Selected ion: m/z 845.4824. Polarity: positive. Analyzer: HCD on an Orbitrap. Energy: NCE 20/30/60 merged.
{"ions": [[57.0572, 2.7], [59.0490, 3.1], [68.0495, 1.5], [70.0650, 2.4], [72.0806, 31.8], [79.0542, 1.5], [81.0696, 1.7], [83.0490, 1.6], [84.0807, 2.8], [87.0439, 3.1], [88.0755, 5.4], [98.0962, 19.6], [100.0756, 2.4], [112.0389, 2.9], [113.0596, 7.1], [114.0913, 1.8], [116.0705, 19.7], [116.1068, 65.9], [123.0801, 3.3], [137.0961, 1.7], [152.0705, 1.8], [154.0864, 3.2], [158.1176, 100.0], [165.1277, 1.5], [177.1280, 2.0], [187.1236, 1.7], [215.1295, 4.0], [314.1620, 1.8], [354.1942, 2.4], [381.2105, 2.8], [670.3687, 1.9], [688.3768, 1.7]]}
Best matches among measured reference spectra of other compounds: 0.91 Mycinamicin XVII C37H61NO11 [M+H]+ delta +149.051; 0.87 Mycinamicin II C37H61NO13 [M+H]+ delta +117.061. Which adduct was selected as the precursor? [M+H]+. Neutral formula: C43H65FN6O10. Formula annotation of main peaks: 215.1295 C12H15N4+; 158.1176 C8H16NO2+; 116.1068 C6H14NO+; 116.0705 C5H10NO2+; 113.0596 C6H9O2+; 98.0962 C6H12N+; 88.0755 C4H10NO+; 72.0806 C4H10N+. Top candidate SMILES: CCC1OC(=O)C(C)(F)C(=O)C(C)C(OC2OC(C)CC(N(C)C)C2O)C(C)(OC)CC(C)C(=O)C(C)C2N(CCCCn3cc(-c4cccc(N)c4)nn3)C(=O)OC12C. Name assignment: Solithromycin.
